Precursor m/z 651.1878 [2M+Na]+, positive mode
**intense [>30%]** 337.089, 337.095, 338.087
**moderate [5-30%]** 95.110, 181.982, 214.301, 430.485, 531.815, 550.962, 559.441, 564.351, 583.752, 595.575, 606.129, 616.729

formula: C13H13F3N4O2
rdbe: 8
instrument: Bruker timsTOF Pro 2
collision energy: 60 eV
ccs: 254.6
